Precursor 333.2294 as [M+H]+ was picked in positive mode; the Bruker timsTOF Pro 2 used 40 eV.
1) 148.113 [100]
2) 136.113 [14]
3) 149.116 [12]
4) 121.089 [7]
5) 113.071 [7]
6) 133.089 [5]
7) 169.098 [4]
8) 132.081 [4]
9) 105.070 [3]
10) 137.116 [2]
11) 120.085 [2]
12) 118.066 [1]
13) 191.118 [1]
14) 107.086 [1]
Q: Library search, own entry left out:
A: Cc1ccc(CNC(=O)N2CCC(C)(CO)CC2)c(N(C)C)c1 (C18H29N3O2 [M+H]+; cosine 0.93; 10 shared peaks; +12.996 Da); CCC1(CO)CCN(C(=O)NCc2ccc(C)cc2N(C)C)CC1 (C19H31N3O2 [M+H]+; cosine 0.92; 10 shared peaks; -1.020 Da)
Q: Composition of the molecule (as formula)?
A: C18H28N4O2
Q: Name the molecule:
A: 1-{[2-(dimethylamino)-4-methylphenyl]methyl}-3-(1-propanoylpyrrolidin-3-yl)urea
Q: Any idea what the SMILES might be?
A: CCC(=O)N1CCC(NC(=O)NCc2ccc(C)cc2N(C)C)C1
